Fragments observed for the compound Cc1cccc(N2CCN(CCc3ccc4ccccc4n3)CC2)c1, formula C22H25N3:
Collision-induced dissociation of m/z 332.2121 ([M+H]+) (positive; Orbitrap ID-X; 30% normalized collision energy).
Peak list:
mz,intensity,formula
70.065,9,C4H8N+
146.096,5,C10H12N+
156.081,2,C11H10N+
189.139,100,C12H17N2+
